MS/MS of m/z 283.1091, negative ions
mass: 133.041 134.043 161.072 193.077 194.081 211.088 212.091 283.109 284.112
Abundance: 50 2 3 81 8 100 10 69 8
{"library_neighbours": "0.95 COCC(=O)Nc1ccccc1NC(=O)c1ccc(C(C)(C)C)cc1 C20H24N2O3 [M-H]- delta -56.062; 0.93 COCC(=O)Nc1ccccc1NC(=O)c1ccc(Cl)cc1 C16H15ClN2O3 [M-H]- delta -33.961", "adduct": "[M-H]-", "candidate_formulas": "C16H16N2O3 (+1.0 ppm), C11H16F4N2O2 (+5.6 ppm), C8H21ClN6OS (-7.9 ppm); 32 CHNOPSFCl formulas within 10 ppm", "formula": "C16H16N2O3", "smiles": "COCC(=O)Nc1ccccc1NC(=O)c1ccccc1", "name": "N-[2-(2-methoxyacetamido)phenyl]benzamide", "instrument": "Bruker timsTOF Pro 2", "collision_energy": "20/40/60 eV combined", "ccs": "165.7"}
